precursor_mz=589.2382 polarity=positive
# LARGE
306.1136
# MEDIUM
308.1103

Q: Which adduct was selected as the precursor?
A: [2M+Na]+
Q: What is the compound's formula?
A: C14H21NO3S
Q: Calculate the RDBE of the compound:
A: 5
Q: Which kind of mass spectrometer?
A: Bruker timsTOF Pro 2
Q: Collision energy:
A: 40 eV
Q: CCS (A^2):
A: 253.8
